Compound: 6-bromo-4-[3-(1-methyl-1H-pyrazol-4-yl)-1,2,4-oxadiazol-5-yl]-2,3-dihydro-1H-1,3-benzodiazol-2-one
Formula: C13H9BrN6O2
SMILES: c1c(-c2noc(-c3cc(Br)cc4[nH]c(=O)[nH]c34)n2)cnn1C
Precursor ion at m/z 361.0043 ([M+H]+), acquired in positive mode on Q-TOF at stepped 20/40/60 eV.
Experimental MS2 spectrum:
above 30% of base peak: [361.006, 238.946, 182.956]
5-30%: [210.951, 124.051, 123.067, 108.056]
below 5%: [198.950, 108.044, 103.030]
CCS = 185.6
